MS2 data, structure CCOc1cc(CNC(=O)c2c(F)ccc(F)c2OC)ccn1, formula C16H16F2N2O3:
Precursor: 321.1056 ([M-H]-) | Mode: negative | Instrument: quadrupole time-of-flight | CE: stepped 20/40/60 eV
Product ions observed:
strong [>30%]: 93.0149 [C6H2F-]	113.0202 [C6H3F2-]	143.0309 [C7H5F2O-] | medium [5-30%]: 73.0089 [C6H-] | weak [<5%]: 129.0162 [C6H3F2O-]
